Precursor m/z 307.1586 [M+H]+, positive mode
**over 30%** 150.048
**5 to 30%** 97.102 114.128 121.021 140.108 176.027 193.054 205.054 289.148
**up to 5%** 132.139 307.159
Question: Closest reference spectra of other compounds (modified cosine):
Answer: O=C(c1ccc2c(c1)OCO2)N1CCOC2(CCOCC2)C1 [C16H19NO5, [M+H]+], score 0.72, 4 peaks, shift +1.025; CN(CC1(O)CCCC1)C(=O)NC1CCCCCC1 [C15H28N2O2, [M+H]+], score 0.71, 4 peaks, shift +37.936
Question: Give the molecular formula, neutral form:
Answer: C12H20F2N4O3
Question: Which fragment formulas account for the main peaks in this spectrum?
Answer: 289.148 C12H19F2N4O2+; 205.054 C6H7F2N4O2+; 150.048 C4H6F2N3O+
Question: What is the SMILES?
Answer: CCC(CC)C(O)CNC(=O)NCc1nc(C(F)F)no1
Question: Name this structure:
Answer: 1-{[3-(difluoromethyl)-1,2,4-oxadiazol-5-yl]methyl}-3-(3-ethyl-2-hydroxypentyl)urea
Question: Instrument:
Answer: Bruker timsTOF Pro 2
Question: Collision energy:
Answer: stepped 20/40/60 eV
